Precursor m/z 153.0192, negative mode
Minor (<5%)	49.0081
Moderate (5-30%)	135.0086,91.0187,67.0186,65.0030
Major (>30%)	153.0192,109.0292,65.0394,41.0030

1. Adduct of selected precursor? [M-H]-
2. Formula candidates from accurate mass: C5H8F2OS (+0.5 ppm), C7H6O4 (-0.9 ppm)
3. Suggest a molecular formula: C7H6O4
4. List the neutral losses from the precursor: H2O (water) to 135.0086, CO2 (carbon dioxide) to 109.0292
5. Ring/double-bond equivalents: 5
6. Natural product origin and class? Shikimates and Phenylpropanoids / Phenolic acids (C6-C1)
7. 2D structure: O=C(O)c1c(O)cccc1O
8. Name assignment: 2,6-DIHYDROXYBENZOIC ACID
9. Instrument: Orbitrap ID-X, MSn scans merged into one pseudo-MS2
10. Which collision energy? stepped or merged NCE 20/30/40/60
